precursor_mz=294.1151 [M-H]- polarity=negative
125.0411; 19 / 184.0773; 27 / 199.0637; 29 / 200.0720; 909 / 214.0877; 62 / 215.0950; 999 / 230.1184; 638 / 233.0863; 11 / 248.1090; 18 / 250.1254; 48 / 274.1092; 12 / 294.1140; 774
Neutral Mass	295.1220
Candidate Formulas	C8H18FN7O2S (-1.0 ppm), C15H18FNO4 (+1.3 ppm), C11H23ClN3O2P (+2.5 ppm), C10H18F5NO3 (+5.7 ppm); 27 CHNOPSFCl formulas within 10 ppm
Formula	C15H18FNO4
Fragments	250.1254 C14H17FNO2-, 230.1184 C14H16NO2-, 215.0950 C13H13NO2-, 214.0877 C13H12NO2-, 200.0720 C12H10NO2-
Smiles	COc1ccc(C(=O)N2CCCC(C)C2C(=O)O)c(F)c1
Name	1-(2-fluoro-4-methoxybenzoyl)-3-methylpiperidine-2-carboxylic acid
Instrument	Bruker timsTOF Pro 2
Collision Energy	20 eV
Ccs	170.2
